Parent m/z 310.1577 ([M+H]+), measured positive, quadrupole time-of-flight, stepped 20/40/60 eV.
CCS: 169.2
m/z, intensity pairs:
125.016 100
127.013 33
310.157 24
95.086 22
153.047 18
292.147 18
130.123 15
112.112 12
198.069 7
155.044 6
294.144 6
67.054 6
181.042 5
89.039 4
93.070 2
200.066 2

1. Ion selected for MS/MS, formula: C17H25ClNO2+
2. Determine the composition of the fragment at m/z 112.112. C7H14N+
3. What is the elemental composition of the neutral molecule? C17H24ClNO2
4. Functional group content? amide, alcohol, benzene ring, aryl chloride
5. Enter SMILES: CC(Cc1cccc(Cl)c1)C(=O)NCC1(CCO)CCC1
6. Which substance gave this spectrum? 3-(3-chlorophenyl)-N-{[1-(2-hydroxyethyl)cyclobutyl]methyl}-2-methylpropanamide
